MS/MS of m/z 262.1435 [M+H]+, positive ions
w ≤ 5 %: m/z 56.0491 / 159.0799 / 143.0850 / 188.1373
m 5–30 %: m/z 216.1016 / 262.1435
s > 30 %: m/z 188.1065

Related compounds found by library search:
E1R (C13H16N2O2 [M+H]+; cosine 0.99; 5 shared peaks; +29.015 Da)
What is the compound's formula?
C15H19NO3
Which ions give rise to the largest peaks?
216.1016 C13H14NO2+; 188.1065 C12H14NO+
Can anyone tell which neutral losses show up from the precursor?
C2H6O (ethanol) to 216.1016
Connectivity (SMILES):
CCOC(=O)CN1C(=O)CC(c2ccccc2)C1C
MS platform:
Orbitrap ID-X
Energy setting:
NCE 20%
